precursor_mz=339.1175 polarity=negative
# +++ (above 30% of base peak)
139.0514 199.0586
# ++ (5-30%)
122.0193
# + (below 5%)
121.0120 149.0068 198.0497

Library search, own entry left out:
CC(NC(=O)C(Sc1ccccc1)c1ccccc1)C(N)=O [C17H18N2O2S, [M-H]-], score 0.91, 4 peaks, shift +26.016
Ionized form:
[M-H]-
Formula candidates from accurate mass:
C19H20N2O2S (+0.7 ppm), C10H21ClN6O5 (-4.2 ppm), C12H23ClFN4O2P (+4.9 ppm), C13H20ClF3N4O (-8.8 ppm), C16H24N2O2S2 (-9.2 ppm); 69 CHNOPSFCl formulas within 10 ppm
Formula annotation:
C19H20N2O2S
Note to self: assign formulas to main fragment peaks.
199.0586 C13H11S-, 139.0514 C6H7N2O2-, 122.0193 C7H6S-
Contained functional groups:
amide; thioether; benzene ring
Putative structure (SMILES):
C(=O)(NCC(=O)NC1CC1)C(Sc1ccccc1)c1ccccc1
Instrument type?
Bruker timsTOF Pro 2
CE:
stepped 20/40/60 eV
Collision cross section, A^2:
184.7
